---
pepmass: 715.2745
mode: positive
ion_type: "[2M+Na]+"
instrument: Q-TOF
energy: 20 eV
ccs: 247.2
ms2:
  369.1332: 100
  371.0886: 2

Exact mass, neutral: 346.1430. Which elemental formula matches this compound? C20H18N4O2. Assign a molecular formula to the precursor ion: C40H36N8NaO4+. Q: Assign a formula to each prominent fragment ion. 369.1332 C20H18N4NaO2+.
